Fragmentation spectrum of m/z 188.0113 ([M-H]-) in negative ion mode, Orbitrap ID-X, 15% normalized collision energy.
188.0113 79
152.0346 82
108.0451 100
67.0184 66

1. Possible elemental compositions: C5H4FN3O4 (0.0 ppm), C6H8NO4P (-2.7 ppm), C7H8ClNO3 (-3.7 ppm); 4 CHNOPSFCl formulas within 5 ppm
2. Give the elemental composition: C7H8ClNO3
3. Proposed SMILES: Cc1noc(Cl)c1CCC(=O)O
